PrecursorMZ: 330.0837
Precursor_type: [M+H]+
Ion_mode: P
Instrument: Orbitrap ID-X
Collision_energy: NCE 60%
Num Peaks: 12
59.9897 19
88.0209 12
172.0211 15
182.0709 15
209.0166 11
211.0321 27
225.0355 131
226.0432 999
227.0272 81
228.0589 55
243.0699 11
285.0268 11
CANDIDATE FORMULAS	C7H16F4N3O5P (+0.2 ppm), C15H15N5S2 (-1.4 ppm), C15H7N9O (-2.8 ppm), C13H16ClN3O5 (-4.3 ppm), C7H14ClF2N9S (+4.5 ppm); 36 CHNOPSFCl formulas within 5 ppm
FORMULA	C15H15N5S2
FRAGMENTS	228.0589 C12H10N3S+, 226.0432 C12H8N3S+, 225.0355 C12H7N3S+
SMILES	CCNC(=S)NNc1ncnc2scc(-c3ccccc3)c12
